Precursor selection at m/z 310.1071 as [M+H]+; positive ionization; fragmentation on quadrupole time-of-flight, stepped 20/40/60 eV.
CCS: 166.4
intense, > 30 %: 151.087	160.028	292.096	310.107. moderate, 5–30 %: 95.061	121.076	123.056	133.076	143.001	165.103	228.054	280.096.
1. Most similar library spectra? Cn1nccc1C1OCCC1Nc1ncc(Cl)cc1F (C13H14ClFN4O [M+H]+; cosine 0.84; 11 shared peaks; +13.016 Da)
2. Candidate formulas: C13H16ClN5O2 (+1.8 ppm), C10H17ClFN5O3 (-1.8 ppm), C9H14F3N7S (+4.8 ppm), C6H18F3N7S2 (-6.1 ppm); 48 CHNOPSFCl formulas within 10 ppm
3. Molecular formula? C13H16ClN5O2
4. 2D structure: COc1ncc(Cl)c(NC2CCOC2c2ccnn2C)n1
